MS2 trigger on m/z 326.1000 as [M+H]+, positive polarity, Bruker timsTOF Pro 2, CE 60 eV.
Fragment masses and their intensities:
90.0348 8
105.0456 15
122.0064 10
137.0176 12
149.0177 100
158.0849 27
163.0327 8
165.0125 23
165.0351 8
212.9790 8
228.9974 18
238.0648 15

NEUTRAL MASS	325.0919
PRECURSOR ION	C14H20N3O2S2+
FRAGMENTS	238.0648 C10H12N3O2S+, 228.9974 C7H7N3O2S2+, 158.0849 C10H10N2+
FORMULA	C14H19N3O2S2
RDBE	7
GROUPS	sulfonamide, thioether, benzene ring, imidazole
SMILES	C=C(C)CSc1nc2cc(S(N)(=O)=O)ccc2n1CCC
NAME	2-[(2-methylprop-2-en-1-yl)sulfanyl]-1-propyl-1H-1,3-benzodiazole-5-sulfonamide
